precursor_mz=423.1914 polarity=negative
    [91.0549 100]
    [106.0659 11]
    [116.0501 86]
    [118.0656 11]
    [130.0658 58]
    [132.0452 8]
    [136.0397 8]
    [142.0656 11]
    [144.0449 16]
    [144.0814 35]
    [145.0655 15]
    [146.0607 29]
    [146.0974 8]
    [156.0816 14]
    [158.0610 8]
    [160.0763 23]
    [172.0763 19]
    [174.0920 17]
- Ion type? [M-H]-
- Formula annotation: C24H28N2O5
- Which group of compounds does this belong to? Carboxylic acids and derivatives / Amino acids, peptides, and analogues
- Proposed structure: C(Cc1ccccc1)C(NC1CCc2ccccc2N(CC(=O)O)C1=O)C(=O)OCC
- Name: benazepril
- Instrument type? Orbitrap ID-X
- CE: NCE 60
